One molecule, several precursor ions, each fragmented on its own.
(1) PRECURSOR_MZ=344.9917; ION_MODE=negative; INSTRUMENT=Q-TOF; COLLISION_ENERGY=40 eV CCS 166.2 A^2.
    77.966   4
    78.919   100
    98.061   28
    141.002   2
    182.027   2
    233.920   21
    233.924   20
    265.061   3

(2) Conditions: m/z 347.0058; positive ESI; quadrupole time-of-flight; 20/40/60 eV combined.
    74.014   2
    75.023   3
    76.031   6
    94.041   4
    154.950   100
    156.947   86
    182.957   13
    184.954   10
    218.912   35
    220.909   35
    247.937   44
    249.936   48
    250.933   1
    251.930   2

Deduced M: 345.9990 from 344.9917 as [M-H]-; 345.9985 from 347.0058 as [M+H]+.
1. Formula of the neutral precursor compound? C12H15BrN2O3S
2. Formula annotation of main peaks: from the [M+H]+ precursor, 247.937 C7H7BrNO2S+, 218.912 C6H4BrO2S+, 154.950 C6H4Br+, 94.041 C6H6O+, 76.031 C6H4+
3. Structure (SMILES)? C1(NC(=O)CCNS(=O)(=O)c2ccccc2Br)CC1
4. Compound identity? 3-(2-bromobenzenesulfonamido)-N-cyclopropylpropanamide
